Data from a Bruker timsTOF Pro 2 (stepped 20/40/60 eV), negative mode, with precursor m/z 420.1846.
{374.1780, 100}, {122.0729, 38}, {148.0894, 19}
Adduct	[M+HCOO]-
Formula	C19H23F2N5O
Precursor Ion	C20H24F2N5O3-
Fragments	374.1780 C19H22F2N5O-; 122.0729 C6H8N3-
Smiles	O=C(CN1CCN(c2cc(C3CC3)n[nH]2)CC1)NCc1cc(F)cc(F)c1
Name	2-[4-(3-cyclopropyl-1H-pyrazol-5-yl)piperazin-1-yl]-N-[(3,5-difluorophenyl)methyl]acetamide
